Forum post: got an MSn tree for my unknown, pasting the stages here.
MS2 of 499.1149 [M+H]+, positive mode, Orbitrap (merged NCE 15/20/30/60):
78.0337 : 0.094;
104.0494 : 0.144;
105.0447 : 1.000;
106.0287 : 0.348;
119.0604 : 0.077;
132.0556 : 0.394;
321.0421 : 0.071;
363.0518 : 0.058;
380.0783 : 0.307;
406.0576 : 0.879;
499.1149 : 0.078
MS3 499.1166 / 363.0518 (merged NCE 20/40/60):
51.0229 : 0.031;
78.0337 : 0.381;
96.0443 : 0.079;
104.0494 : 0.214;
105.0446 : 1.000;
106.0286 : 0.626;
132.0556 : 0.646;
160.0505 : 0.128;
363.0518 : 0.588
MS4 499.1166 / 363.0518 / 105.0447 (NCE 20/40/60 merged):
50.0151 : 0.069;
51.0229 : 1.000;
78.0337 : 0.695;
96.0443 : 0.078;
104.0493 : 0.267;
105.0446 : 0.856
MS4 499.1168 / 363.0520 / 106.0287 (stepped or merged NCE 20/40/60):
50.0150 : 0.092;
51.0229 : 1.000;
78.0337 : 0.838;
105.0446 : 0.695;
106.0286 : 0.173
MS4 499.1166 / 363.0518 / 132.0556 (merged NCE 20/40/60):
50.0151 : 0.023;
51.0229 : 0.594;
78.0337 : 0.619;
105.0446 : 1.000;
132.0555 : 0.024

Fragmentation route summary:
C23H18F3N6O2S+, minus C7H8N2O gives C16H10F3N4OS+, minus C10H5F3N2OS gives C6H5N2+
Predicted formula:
C23H17F3N6O2S
Identify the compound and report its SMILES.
O=C(CSc1nnc(-c2ccncc2)n1-c1cccc(C(F)(F)F)c1)NC(=O)Nc1ccccc1
Name:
N-phenyl-N'-[({5-(4-pyridinyl)-4-[3-(trifluoromethyl)phenyl]-4H-1,2,4-triazol-3-yl}sulfanyl)acetyl]urea
